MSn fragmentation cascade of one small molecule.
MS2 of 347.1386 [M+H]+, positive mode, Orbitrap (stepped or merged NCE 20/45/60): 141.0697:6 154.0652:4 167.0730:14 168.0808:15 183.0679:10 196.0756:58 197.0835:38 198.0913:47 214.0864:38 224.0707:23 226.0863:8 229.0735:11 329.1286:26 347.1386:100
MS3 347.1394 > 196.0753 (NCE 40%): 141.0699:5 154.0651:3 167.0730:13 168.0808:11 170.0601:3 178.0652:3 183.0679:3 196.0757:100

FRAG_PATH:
C21H19N2O3+ -(C8H9NO2)-> C13H10NO+
formula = C21H18N2O3
smiles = Cc1cccc(O)c1NC(=O)c1cncc(-c2ccc3c(c2)CCO3)c1
